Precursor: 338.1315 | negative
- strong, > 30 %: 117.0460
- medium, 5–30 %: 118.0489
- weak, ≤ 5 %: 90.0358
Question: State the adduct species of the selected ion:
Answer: [M-H]-
Question: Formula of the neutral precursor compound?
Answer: C19H18FN3O2
Question: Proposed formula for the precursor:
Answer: C19H17FN3O2-
Question: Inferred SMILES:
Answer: O=C(NC1(c2cccc(F)c2)CCOCC1)c1n[nH]c2ccccc12
Question: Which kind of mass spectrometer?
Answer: Bruker timsTOF Pro 2
Question: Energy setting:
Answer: 60 eV
Question: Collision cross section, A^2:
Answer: 183.3
